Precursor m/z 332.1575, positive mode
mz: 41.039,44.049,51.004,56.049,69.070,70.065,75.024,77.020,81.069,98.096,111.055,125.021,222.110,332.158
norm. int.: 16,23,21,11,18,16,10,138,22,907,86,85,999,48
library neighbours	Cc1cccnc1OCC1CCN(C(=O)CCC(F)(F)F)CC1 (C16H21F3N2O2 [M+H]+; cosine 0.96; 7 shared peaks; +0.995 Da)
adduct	[M+H]+
candidate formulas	C10H21ClF3N7 (+1.0 ppm), C15H20F3N3O2 (-1.6 ppm), C11H27FN3O3PS (+2.3 ppm); 20 CHNOPSFCl formulas within 5 ppm
formula	C15H20F3N3O2
precursor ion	C15H21F3N3O2+
fragments	222.110 C10H15F3NO+, 98.096 C6H12N+, 77.020 C3H3F2+
smiles	Cc1ccc(OCC2CCN(C(=O)CCC(F)(F)F)CC2)nn1
instrument	Orbitrap ID-X, MSn scans merged into one pseudo-MS2
collision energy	NCE 15/20/40/60 merged
